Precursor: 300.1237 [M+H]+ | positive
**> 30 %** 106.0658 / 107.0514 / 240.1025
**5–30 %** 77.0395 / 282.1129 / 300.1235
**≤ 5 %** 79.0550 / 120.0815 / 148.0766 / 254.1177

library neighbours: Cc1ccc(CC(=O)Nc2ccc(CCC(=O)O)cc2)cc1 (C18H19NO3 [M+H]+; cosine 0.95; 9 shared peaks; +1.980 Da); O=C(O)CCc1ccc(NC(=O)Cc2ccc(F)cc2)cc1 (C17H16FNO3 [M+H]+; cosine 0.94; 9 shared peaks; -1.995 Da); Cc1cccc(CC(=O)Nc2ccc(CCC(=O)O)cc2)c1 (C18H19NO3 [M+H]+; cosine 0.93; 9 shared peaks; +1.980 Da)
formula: C17H17NO4
precursor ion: C17H18NO4+
fragments: 282.1129 C17H16NO3+, 240.1025 C15H14NO2+, 107.0514 C7H7O+, 106.0658 C7H8N+, 77.0395 C6H5+
diagnostic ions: 107.0514 = hydroxybenzyl; 77.0395 = phenyl
smiles: O=C(O)CCc1ccc(NC(=O)Cc2ccc(O)cc2)cc1
name: 3-{4-[2-(4-hydroxyphenyl)acetamido]phenyl}propanoic acid
instrument: Bruker timsTOF Pro 2
collision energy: 20/40/60 eV combined
ccs: 176.1
